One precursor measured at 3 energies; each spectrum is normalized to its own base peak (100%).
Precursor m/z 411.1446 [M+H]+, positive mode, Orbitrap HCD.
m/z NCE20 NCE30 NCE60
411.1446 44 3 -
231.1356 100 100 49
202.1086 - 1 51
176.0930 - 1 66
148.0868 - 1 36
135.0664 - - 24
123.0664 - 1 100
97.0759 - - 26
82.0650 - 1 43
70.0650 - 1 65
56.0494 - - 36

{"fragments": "231.1356 C11H15N6+; 202.1086 C10H12N5+; 176.0930 C8H10N5+; 135.0664 C6H7N4+; 97.0759 C5H9N2+; 82.0650 C5H8N+; 70.0650 C4H8N+; 56.0494 C3H6N+", "formula": "C19H19ClN8O", "smiles": "Cc1nc2cncc(N3CCN(Cc4nc5ccc(Cl)cc5c(=O)[nH]4)CC3)n2n1"}
